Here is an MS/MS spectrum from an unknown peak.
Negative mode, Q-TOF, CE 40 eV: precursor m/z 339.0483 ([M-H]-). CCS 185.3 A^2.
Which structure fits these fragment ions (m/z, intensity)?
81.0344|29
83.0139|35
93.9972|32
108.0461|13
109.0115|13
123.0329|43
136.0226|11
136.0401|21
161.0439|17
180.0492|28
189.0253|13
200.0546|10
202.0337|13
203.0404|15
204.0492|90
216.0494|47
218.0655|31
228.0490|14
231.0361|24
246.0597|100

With [M-H]- as the ion type, we get M = 339.0483 + 1.0073 = 340.0556.
Only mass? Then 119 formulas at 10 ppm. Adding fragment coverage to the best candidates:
C12H10F2N6O2S +0.5 ppm, 100%
C14H16N2O4S2 +1.3 ppm, 100%
C11H12ClF3N4O3 +1.7 ppm, 100%
C10H12F3N4O4P +2.2 ppm, 100%
C9H11F3N6O3S -2.8 ppm, 100%
Equal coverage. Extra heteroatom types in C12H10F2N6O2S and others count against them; C14H16N2O4S2 stands (+1.3 ppm, RDBE 8).
Taking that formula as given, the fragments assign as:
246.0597 C13H12NO2S-, loss of CH3NO2S
216.0494 C12H10NOS-, loss of C2H5NO3S
204.0492 C11H10NOS-, loss of C3H5NO3S
123.0329 C6H5NO2-, loss of C8H10NO2S2
93.9972 CH4NO2S-, loss of C13H11NO2S
Structural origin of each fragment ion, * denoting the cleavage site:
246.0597 *c1cc(C(=O)N2CCc3sccc3C2)c(C)o1
93.9972 *S(=O)(=O)NC
In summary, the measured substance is O=S(=O)(NC)c1cc(C(=O)N2CCc3sccc3C2)c(C)o1, of composition C14H16N2O4S2.
